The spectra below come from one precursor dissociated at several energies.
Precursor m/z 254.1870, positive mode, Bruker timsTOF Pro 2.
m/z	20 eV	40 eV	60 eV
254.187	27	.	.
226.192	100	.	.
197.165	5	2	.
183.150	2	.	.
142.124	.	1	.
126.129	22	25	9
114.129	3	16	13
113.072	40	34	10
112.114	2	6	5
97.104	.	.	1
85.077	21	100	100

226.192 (C12H24N3O+) is most intense at low collision energy but is overtaken by 85.077 (C4H9N2+) at high collision energy.
adduct: [M+H]+
formula: C13H23N3O2
name: 4-[2-(4-ethylpiperidin-1-yl)-2-oxoethyl]piperazin-2-one
smiles: CCC1CCN(C(=O)CN2CCNC(=O)C2)CC1
